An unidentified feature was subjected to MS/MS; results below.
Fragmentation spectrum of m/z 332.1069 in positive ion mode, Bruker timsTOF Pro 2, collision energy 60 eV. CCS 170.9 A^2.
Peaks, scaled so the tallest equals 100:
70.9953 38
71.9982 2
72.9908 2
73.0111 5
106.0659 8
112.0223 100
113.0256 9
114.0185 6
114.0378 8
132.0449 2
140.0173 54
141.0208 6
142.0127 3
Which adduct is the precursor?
[M+H]+
State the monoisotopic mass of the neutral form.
331.0991
Any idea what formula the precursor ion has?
C16H18N3O3S+
Peak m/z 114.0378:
C5H8NS+
Suggest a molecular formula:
C16H17N3O3S
What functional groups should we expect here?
amide; carbamate; benzene ring; thiazole
Assigned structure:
Cc1nc(C)c(C(=O)Nc2ccc(CN3CCOC3=O)cc2)s1
